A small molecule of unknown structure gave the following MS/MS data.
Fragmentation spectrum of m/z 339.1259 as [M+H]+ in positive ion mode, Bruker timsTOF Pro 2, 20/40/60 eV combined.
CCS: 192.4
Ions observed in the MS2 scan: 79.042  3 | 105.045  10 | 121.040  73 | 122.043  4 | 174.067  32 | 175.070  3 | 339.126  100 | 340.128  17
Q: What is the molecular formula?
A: C18H15FN4O2
Q: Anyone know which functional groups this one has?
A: lactam; benzene ring; pyridine; aryl fluoride
Q: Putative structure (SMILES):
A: CN1C(=O)CC(c2nc(-c3ccncc3)no2)C1c1ccc(F)cc1
